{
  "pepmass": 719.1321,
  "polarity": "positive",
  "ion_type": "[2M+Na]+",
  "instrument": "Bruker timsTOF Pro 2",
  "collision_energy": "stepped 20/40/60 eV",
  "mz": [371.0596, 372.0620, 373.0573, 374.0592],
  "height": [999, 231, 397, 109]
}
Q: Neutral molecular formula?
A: C17H17ClN2O2S
Q: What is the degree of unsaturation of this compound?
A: 10
